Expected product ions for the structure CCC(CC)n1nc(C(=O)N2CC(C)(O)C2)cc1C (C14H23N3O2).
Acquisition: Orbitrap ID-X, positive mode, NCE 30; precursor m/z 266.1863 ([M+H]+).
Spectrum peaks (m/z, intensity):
- Strong (over 30%): 109.0394 [C5H5N2O+], 127.0499, 182.1541, 197.1286
- Medium (5 to 30%): 70.0648 [C4H8N+], 150.1277, 163.0753, 179.1179 [C10H15N2O+], 196.1082 [C9H14N3O2+], 266.1871 [C14H24N3O2+]
